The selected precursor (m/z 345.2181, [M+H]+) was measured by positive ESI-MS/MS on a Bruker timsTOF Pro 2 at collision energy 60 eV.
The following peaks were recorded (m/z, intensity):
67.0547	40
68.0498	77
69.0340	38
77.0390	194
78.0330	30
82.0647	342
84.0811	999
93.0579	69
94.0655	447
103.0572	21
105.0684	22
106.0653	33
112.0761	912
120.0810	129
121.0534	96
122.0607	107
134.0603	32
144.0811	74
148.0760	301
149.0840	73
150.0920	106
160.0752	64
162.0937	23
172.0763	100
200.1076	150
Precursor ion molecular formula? C20H29N2O3+
Notable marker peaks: 84.0811 = tetrahydropyridinium (piperidine type); 77.0390 = phenyl
What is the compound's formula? C20H28N2O3
Which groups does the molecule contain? amide, benzene ring, piperidine
Any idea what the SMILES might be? CC(C)(C)C(=O)N1CCC(C(=O)Nc2ccc3c(c2)CCCO3)CC1
